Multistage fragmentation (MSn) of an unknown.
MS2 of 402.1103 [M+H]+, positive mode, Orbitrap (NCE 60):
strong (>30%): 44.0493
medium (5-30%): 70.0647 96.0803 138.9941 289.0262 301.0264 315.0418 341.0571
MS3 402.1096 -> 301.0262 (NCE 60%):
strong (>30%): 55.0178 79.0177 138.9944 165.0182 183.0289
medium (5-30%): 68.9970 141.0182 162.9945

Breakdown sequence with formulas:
C21H21ClNO5+ -(C5H11NO)-> C16H10ClO4+
{"formula": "C21H20ClNO5", "class": "Flavonoids / Flavones", "smiles": "c12c(O)cc(O)c(C3CCN(C)C3CO)c1oc(-c1ccccc1Cl)cc2=O", "name": "riviciclib"}
